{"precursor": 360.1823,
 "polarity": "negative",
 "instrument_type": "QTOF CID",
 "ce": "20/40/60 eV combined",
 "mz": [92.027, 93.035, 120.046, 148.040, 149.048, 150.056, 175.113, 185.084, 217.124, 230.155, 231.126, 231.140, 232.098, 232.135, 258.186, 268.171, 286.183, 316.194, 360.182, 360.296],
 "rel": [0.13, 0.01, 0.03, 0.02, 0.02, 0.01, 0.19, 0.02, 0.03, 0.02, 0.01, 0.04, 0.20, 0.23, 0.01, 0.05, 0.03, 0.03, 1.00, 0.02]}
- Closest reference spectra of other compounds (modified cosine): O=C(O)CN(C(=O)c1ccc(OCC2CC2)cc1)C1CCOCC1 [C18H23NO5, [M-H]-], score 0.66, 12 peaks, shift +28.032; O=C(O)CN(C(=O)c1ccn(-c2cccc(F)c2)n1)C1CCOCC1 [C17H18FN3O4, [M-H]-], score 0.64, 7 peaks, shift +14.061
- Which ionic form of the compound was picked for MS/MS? [M-H]-
- Which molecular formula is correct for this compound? C20H27NO5
- For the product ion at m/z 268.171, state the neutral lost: C2H4O4
- Please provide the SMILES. c1cc(OC2CCCCC2)cc(C(=O)N(CC(=O)O)C2CCOCC2)c1
